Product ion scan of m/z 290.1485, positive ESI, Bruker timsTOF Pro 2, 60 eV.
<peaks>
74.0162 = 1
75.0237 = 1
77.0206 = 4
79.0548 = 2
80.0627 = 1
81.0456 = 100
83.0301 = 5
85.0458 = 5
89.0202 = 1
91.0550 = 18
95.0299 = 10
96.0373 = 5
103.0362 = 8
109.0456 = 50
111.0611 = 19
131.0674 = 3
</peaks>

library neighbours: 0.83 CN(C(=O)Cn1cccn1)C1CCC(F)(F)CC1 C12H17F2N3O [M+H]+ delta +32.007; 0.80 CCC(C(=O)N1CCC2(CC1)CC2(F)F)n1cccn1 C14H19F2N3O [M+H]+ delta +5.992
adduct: [M+H]+
formula: C13H18F3N3O
fragments: 103.0362 C5H5F2+, 85.0458 C5H6F+, 77.0206 C3H3F2+
groups: amide; pyrazole; trifluoromethyl
smiles: CN(C(=O)Cn1cccn1)C1CCCCC1C(F)(F)F
